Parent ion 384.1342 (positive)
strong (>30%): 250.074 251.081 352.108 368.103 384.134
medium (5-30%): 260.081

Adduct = [M+H]+
Candidate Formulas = C23H17N3O3 (-0.2 ppm), C17H22ClF4NO2 (-1.6 ppm), C18H20F3N3OS (-2.6 ppm), C12H25ClF3N3O3S (+3.1 ppm); 61 CHNOPSFCl formulas within 5 ppm
Formula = C23H17N3O3
Smiles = c1c(N=c2oc3cc(O)ccc3cc2-c2nc3ccccc3[nH]2)cccc1OC
Name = (2Z)-3-(1H-benzimidazol-2-yl)-2-[(3-methoxyphenyl)imino]-2H-chromen-7-ol
Instrument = Orbitrap ID-X
Collision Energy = NCE 20/60 merged
